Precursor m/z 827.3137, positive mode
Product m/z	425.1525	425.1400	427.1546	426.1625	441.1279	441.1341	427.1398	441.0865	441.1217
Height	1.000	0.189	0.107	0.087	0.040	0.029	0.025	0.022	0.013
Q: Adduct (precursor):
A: [2M+Na]+
Q: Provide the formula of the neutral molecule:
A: C21H26N2O4S
Q: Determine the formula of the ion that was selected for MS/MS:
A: C42H52N4NaO8S2+
Q: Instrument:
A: Bruker timsTOF Pro 2
Q: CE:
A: 20 eV
Q: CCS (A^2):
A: 278.3
